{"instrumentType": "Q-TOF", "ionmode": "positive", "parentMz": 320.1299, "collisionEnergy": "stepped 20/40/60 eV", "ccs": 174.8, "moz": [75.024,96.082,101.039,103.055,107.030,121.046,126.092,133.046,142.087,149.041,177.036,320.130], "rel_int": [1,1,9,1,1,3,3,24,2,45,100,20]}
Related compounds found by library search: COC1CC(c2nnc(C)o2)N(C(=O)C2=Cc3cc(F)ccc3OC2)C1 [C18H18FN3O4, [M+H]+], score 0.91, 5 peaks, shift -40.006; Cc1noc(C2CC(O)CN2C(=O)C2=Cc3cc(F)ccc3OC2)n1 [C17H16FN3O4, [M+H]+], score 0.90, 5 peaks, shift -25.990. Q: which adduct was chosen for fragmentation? [M+H]+. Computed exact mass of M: 319.1220. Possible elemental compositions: C17H18FNO4 (+2.0 ppm), C12H22ClN5OS (-2.3 ppm), C13H17N7OS (+3.4 ppm), C15H18ClN5O (+8.3 ppm); 45 CHNOPSFCl formulas within 10 ppm. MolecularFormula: C17H18FNO4. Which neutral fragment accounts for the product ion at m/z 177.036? C7H13NO2. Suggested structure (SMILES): CC1CN(C(=O)C2=Cc3cc(F)ccc3OC2)CCC1C(=O)O.
